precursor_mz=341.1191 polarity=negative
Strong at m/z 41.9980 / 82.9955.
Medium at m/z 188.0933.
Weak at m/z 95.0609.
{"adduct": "[M-H]-", "neutral_mass": "342.1263", "formula": "C16H18N6OS", "fragments": "188.0933 C9H10N5-; 82.9955 C4H3S-; 41.9980 CNO-", "groups": "amide; thiophene; pyrazole", "smiles": "Cc1cc(C)n(-c2ccc(NCCNC(=O)c3cccs3)nn2)n1", "instrument": "Orbitrap ID-X", "collision_energy": "NCE 60"}
